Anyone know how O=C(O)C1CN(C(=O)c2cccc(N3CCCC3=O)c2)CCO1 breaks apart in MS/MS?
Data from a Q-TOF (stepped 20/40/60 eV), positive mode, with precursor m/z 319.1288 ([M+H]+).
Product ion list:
peak 91.055 / 2
peak 104.050 / 8 [C7H6N+]
peak 115.054 / 6 [C9H7+]
peak 117.058 / 7 [C8H7N+]
peak 117.070 / 3 [C9H9+]
peak 132.045 / 9 [C8H6NO+]
peak 132.081 / 5 [C9H10N+]
peak 160.076 / 44 [C10H10NO+]
peak 188.071 / 100 [C11H10NO2+]
peak 273.124 / 5 [C15H17N2O3+]
peak 319.128 / 12 [C16H19N2O5+]
Collision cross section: 167.2
